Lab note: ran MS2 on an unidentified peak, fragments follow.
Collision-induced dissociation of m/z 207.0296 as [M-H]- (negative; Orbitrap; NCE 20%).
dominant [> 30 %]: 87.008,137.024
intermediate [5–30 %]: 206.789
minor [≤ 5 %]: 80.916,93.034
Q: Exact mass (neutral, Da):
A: 208.0372
Q: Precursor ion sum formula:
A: C10H7O5-
Q: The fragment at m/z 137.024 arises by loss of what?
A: C3H2O2
Q: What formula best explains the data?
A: C10H8O5
Q: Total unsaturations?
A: 7
Q: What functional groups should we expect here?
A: carboxylic acid; ester; ketone; benzene ring
Q: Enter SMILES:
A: CC(=O)C(=O)Oc1ccccc1C(=O)O
